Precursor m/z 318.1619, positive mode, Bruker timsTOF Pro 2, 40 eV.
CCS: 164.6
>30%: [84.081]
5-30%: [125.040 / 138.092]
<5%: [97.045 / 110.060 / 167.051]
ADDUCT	[M+H]+
NEUTRAL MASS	317.1540
CANDIDATE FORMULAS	C8H22F2N7O2P (+1.8 ppm), C17H20FN3O2 (+2.1 ppm), C11H25ClFN3O4 (+9.0 ppm); 29 CHNOPSFCl formulas within 10 ppm
FORMULA	C17H20FN3O2
RDBE	9
GROUPS	amide; benzene ring; piperidine; pyrazole; aryl fluoride
SMILES	O=C(CCOc1ccccc1F)N1CCCC(n2cccn2)C1
